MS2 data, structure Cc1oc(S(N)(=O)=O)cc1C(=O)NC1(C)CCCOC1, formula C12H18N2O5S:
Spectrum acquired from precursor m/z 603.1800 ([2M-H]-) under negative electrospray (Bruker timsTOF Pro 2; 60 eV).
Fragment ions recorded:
major: m/z 79.982 [H2NO2S-], 220.098 [C12H14NO3-]
moderate: m/z 222.114 [C12H16NO3-], 237.125
minor: m/z 96.045 [C5H6NO-], 160.008 [C5H6NO3S-]
